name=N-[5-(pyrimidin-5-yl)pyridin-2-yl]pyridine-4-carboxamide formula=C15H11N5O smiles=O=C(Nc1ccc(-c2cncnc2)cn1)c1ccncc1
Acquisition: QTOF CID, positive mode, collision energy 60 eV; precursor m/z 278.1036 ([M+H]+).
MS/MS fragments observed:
75.0231:52 78.0338:124[C5H4N+] 79.0417:137[C5H5N+] 80.0498:604[C5H6N+] 102.0342:463 129.0450:431 130.0395:20 156.0561:999[C9H6N3+] 169.0765:26 196.0873:62 199.0624:77[C10H7N4O+] 223.0998:48
Ion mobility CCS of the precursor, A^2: 170.8
